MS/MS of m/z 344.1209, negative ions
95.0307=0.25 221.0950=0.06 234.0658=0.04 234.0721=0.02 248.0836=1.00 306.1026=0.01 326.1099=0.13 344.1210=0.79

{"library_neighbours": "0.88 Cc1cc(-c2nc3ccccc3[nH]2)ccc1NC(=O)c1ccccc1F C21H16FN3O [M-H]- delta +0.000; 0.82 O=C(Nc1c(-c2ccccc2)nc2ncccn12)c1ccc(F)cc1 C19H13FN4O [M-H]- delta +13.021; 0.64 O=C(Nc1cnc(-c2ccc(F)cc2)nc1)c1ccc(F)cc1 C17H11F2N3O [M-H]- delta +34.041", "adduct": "[M-H]-", "neutral_mass": "345.1277", "formula": "C21H16FN3O", "fragments": "326.1099 C21H13FN3-; 248.0836 C15H10N3O-; 95.0307 C6H4F-", "neutral_losses": "H2O (water) to 326.1099", "groups": "amide; benzene ring; pyridine; imidazole; aryl fluoride", "smiles": "Cc1cccn2c(NC(=O)c3ccc(F)cc3)c(-c3ccccc3)nc12", "instrument": "Bruker timsTOF Pro 2", "collision_energy": "40 eV", "ccs": "185.2"}
